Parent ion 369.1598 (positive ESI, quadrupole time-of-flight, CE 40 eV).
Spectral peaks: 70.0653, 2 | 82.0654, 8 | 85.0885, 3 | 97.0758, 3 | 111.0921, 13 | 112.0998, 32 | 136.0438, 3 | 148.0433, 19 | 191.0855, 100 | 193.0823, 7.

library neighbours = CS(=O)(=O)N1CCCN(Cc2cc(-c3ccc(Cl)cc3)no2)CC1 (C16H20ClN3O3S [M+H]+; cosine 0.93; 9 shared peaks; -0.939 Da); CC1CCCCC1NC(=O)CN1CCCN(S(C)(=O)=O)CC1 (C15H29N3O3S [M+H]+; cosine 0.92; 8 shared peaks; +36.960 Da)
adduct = [M+H]+
candidate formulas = C16H30ClFN2S2 (+0.6 ppm), C14H18F2N8O2 (+1.2 ppm), C16H24N4O4S (+1.9 ppm), C10H24ClF3N6O3 (-6.9 ppm), C12H26ClN6O3P (+8.9 ppm); 81 CHNOPSFCl formulas within 10 ppm
formula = C16H24N4O4S
smiles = CNC(=O)c1cccc(NC(=O)CN2CCCN(S(C)(=O)=O)CC2)c1
name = 3-[2-(4-methanesulfonyl-1,4-diazepan-1-yl)acetamido]-N-methylbenzamide
